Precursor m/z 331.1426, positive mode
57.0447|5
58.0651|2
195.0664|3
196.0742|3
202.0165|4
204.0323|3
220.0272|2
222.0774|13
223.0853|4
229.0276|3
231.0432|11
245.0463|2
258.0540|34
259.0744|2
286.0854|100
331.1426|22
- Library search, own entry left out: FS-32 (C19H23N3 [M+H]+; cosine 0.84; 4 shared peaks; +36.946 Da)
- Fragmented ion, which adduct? [M+H]+
- Empirical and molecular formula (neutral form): C16H19ClN6
- Annotated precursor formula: C16H20ClN6+
- Peak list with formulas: 286.0854 C14H13ClN5+; 258.0540 C12H9ClN5+; 231.0432 C11H8ClN4+; 223.0853 C12H9N5+; 222.0774 C12H8N5+
- Functional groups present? tertiary amine, benzene ring, pyrazole, pyrimidine, aryl chloride
- Compound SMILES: CN(C)CCCNc1ncnc2c1cnn2-c1ccc(Cl)cc1
- Instrument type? Orbitrap ID-X, MSn scans merged into one pseudo-MS2
- CE: stepped or merged NCE 20/30/40/60
